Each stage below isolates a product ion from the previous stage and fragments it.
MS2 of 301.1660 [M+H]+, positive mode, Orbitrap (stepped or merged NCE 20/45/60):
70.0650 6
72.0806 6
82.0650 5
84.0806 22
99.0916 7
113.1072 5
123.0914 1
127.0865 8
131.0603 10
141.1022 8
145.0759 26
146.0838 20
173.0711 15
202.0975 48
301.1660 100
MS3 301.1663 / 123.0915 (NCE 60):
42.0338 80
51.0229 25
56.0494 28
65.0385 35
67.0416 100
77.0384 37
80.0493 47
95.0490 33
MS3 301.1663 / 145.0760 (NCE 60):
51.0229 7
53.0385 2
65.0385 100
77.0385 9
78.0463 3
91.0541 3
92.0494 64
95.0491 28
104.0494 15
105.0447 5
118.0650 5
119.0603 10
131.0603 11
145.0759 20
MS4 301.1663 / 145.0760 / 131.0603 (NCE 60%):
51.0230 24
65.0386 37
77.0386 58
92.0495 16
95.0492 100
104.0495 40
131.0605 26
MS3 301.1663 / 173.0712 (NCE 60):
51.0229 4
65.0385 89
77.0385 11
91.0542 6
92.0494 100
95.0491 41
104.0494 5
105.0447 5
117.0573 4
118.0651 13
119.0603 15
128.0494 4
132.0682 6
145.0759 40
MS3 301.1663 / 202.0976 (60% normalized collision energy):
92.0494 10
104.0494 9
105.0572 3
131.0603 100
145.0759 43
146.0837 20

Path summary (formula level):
C16H21N4O2+, minus C9H10N2O2 gives C7H11N2+
C16H21N4O2+, minus C7H12N2O2 gives C9H9N2+, minus CH2 gives C8H7N2+
C16H21N4O2+, minus C6H12N2O gives C10H9N2O+
C16H21N4O2+, minus C5H9NO gives C11H12N3O+
formula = C16H20N4O2
smiles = Cc1nc2ccccc2n1CC(=O)N1CC(=O)NCC1(C)C
